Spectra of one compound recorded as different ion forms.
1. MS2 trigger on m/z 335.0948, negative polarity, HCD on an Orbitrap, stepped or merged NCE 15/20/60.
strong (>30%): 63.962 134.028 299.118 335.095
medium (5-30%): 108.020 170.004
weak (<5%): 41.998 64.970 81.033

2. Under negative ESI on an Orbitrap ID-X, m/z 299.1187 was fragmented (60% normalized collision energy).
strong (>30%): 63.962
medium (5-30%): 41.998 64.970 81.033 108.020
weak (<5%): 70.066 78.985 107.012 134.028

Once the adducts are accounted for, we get 300.1254 from 335.0948 as [M+Cl]-; 300.1260 from 299.1187 as [M-H]-.
Formula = C12H20N4O3S
Fragments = from the [M+Cl]- precursor, 299.118 C12H19N4O3S-, 134.028 C4H8NO2S-, 108.020 C4H2N3O-, 64.970 HO2S-, 63.962 O2S-
Smiles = CC(C)(C)n1cc(NC(=O)N2CCS(=O)(=O)CC2)cn1
